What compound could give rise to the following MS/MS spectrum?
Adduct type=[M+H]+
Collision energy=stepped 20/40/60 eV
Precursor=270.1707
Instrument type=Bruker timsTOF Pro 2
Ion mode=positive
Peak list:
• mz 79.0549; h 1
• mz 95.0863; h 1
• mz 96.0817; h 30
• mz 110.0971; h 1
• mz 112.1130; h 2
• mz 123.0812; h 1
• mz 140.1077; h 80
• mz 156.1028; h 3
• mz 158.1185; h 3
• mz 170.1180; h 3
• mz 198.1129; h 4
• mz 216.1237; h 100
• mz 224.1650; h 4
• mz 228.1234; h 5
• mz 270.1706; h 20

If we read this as [M+H]+, the neutral should be 270.1707 - 1.0073 = 269.1634 Da.
11 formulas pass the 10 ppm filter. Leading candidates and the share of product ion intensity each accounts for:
C7H23N7O2S +0.1 ppm, 50%
C14H23NO4 +2.7 ppm, 87%
C8H24N5O3P +6.5 ppm, 49%
C7H23N7O2S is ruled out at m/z 140.1077, a fragment that C14H23NO4 explains as C8H14NO+.
The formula C14H23NO4 best accounts for the observed fragments, at +2.7 ppm and RDBE 4.
Taking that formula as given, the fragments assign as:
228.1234 C11H18NO4+, loss of C3H6
224.1650 C13H22NO2+, loss of formic acid (or H2O + CO) (CH2O2)
216.1237 C10H18NO4+, loss of C4H6
198.1129 C10H16NO3+, loss of C4H8O
170.1180 C9H16NO2+, loss of C5H8O2
140.1077 C8H14NO+, loss of C6H10O3
96.0817 C6H10N+, loss of C8H14O4
Fragment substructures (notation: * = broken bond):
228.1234 *COCC(=O)N1CCCC(CC(=O)O)CC1
224.1650 *CC1CCCN(C(=O)COCC2CC2)CC1
216.1237 *OCC(=O)N1CCCC(CC(=O)O)CC1
198.1129 *CC(=O)N1CCCC(CC(=O)O)CC1
These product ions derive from O=C(O)CC1CCCN(C(=O)COCC2CC2)CC1, molecular formula C14H23NO4.
